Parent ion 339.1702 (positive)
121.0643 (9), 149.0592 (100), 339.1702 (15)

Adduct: [M+H]+
Neutral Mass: 338.1630
Formula: C20H22N2O3
Fragments: 149.0592 C9H9O2+; 121.0643 C8H9O+
Groups: amide; lactam; benzene ring
Smiles: CCOc1ccccc1C(=O)Nc1ccc(C)c(N2CCCC2=O)c1
Instrument: Orbitrap ID-X
Collision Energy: 20% (normalized)
